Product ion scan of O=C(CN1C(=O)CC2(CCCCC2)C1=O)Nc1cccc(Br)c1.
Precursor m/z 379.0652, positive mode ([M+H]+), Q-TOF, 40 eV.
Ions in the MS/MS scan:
strong (>30%): 95.086 [C7H11+] 109.102 [C8H13+] 152.107 [C9H14NO+] 180.102 [C10H14NO2+]
medium (5-30%): 67.054 [C5H7+] 107.086 [C8H11+] 109.065 [C7H9O+] 123.081 [C8H11O+] 124.112 [C8H14N+]
weak (<5%): 81.071 [C6H9+] 93.071 [C7H9+] 134.097 [C9H12N+] 135.082 [C9H11O+]
CCS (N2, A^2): 187.0
